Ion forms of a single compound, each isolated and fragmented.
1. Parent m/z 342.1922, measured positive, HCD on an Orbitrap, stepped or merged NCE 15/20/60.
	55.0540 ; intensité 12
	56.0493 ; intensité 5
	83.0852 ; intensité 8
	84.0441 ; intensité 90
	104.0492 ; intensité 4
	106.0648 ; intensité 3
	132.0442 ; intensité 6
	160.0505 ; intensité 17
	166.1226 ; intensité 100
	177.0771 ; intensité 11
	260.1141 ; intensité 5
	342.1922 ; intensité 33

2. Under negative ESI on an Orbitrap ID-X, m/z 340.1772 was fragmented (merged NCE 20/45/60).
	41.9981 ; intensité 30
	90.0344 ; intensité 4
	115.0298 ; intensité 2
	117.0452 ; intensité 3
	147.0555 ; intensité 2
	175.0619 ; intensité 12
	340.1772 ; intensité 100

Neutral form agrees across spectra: 341.1849 from 342.1922 as [M+H]+, 341.1845 from 340.1772 as [M-H]-.
1. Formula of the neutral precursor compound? C18H23N5O2
2. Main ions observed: from the [M-H]- precursor, 175.0619 C8H7N4O-; 90.0344 C6H4N-; 41.9981 CNO-
3. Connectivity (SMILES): n1nc2cc(C(=O)NC3CC(=O)N(C4CCCCC4)C3)ccc2n1C
4. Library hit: N-(1-cyclohexyl-5-oxopyrrolidin-3-yl)-1-methyl-1H-1,2,3-benzotriazole-5-carboxamide
